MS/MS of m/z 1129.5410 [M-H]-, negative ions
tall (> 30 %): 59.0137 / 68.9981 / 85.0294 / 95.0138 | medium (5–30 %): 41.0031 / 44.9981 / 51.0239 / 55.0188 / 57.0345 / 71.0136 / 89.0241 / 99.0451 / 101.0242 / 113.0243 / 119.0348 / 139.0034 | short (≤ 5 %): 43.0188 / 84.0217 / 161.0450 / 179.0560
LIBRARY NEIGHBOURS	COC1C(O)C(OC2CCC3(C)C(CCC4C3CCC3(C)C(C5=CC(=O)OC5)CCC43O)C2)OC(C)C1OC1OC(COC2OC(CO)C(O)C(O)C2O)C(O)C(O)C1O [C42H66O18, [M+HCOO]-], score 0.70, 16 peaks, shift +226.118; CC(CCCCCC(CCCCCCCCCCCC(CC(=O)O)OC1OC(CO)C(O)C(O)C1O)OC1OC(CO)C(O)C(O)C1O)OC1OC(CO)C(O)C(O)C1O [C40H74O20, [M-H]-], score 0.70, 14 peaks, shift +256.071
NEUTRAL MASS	1130.5509
FORMULA	C55H86O24
CLASS	Terpene glycosides
NP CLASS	Terpenoids; Triterpenoids
SMILES	OC1C(O)C(CO)OC(OC2C(C(=O)O)OC(OC3CCC4(C)C(CCC5(C)C4CC=C4C6CC(C)(C)C(OC(=O)C(C)=CC)C(O)C6(COC(C)=O)C(O)CC45C)C3(C)CO)C(OC3OC(CO)C(O)C(O)C3O)C2O)C1O
MAIN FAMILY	Sapindaceae
INSTRUMENT	Orbitrap ID-X, MSn scans merged into one pseudo-MS2
COLLISION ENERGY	stepped or merged NCE 20/30/40/60
